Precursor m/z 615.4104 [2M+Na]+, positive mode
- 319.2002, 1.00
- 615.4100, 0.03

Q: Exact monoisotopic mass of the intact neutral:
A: 296.2100
Q: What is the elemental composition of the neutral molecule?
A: C16H28N2O3
Q: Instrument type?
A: Bruker timsTOF Pro 2
Q: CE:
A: 20 eV
Q: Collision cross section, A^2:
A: 249.5
